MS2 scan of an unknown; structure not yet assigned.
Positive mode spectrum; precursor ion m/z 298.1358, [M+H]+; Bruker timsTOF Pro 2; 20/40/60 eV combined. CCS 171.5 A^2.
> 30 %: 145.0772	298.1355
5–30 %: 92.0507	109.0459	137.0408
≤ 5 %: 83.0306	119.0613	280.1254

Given [M+H]+, one obtains M = 298.1358 - 1.0073 = 297.1285 Da.
Elemental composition C17H16FN3O (+2.6 ppm, RDBE 11), picked from 25 formulas within 10 ppm.
Going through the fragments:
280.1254 C17H15FN3+, loss of water (H2O)
137.0408 C8H6FO+, loss of C9H11N3
109.0459 C7H6F+, loss of C10H11N3O; fluorobenzyl
Everything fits Cc1ccc(F)cc1C(=O)NCCc1nc2ccccc2[nH]1, a C17H16FN3O molecule.
Other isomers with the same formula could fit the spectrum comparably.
